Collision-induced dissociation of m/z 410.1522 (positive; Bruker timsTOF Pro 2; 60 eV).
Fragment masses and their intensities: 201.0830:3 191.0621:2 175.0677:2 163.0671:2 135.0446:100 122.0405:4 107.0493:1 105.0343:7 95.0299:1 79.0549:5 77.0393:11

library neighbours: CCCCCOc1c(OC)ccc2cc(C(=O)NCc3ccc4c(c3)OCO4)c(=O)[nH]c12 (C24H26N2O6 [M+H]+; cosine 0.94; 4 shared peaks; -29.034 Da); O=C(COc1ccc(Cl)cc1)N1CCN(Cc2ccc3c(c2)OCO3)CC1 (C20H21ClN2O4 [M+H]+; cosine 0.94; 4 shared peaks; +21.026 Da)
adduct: [M+H]+
candidate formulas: C10H23F4N9S2 (-1.2 ppm), C22H20FN3O4 (+2.8 ppm), C11H28N3O11P (-3.0 ppm); 157 CHNOPSFCl formulas within 10 ppm
formula: C22H20FN3O4
fragments: 135.0446 C8H7O2+
smiles: O=C(NCc1ccc2c(c1)OCO2)C1CCOC1c1cnn(-c2ccccc2F)c1
